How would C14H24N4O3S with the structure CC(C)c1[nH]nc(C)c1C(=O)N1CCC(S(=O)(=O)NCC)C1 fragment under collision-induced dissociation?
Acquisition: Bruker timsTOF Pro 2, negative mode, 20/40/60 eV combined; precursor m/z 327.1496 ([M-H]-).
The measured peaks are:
327.1501 100, 108.0128 68, 177.0705 22, 218.1304 15, 64.9711 5, 63.9636 4, 263.1882 2
CCS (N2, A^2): 176.3
